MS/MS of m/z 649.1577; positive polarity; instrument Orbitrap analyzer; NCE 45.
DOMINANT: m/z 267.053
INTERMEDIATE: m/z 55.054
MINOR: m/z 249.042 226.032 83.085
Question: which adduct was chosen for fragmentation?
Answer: [M+H]+
Question: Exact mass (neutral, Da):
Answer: 648.1511
Question: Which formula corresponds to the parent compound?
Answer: C29H34Cl2N6O3S2
Question: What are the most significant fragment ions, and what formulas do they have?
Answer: 267.053 C12H12ClN2O3+, 55.054 C4H7+
Question: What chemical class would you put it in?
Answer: Piperazines
Question: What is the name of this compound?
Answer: Avatrombopag
Question: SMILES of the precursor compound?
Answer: O=C(Nc1nc(-c2cc(Cl)cs2)c(N2CCN(C3CCCCC3)CC2)s1)c1cnc(N2CCC(C(=O)O)CC2)c(Cl)c1
